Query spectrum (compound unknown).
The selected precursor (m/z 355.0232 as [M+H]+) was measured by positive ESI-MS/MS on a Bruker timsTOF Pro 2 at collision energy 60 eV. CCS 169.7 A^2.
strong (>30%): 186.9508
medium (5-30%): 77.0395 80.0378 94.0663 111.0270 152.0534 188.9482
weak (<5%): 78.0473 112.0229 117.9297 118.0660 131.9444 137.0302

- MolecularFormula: C13H15BrN4OS
- Any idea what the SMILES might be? C1CCC(c2csc(C)n2)N1C(=O)c1nn(C)cc1Br
